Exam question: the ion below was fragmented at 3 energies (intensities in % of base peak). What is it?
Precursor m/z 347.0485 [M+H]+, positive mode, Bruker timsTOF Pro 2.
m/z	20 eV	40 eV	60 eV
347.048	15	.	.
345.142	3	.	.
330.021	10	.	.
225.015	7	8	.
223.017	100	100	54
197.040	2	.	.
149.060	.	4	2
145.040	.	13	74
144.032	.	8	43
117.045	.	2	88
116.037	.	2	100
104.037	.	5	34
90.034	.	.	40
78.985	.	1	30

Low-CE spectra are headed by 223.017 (C9H7N2O3S+); high-CE spectra are headed by 116.037 (C7H4N2+).
Q: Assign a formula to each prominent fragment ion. 223.017 C9H7N2O3S+, 145.040 C8H5N2O+, 117.045 C7H5N2+, 116.037 C7H4N2+, 78.985 CH3O2S+
Molecular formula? C11H14N4O5S2
Please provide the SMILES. C(CS(N)(=O)=O)NC(=O)c1nc(S(C)(=O)=O)n2ccccc12
